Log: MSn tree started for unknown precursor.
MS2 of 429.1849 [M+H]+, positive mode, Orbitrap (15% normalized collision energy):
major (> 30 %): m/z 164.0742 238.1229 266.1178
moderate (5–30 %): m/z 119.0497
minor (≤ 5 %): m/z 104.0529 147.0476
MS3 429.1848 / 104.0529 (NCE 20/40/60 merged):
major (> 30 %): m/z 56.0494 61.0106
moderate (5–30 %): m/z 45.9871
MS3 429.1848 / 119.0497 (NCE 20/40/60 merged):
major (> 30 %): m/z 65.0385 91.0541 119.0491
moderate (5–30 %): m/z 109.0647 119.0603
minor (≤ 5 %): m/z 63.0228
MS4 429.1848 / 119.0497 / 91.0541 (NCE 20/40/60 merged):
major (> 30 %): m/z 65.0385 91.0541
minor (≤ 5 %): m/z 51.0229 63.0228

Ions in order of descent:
C23H29N2O4S+, minus C19H19NO4 gives C4H10NS+
C23H29N2O4S+, minus C15H22N2O3S gives C8H7O+, minus CO gives C7H7+
FORMULA: C23H28N2O4S
SMILES: COC(=O)C(CCSC)NC(=O)C(Cc1ccccc1)NC(=O)c1ccc(C)cc1
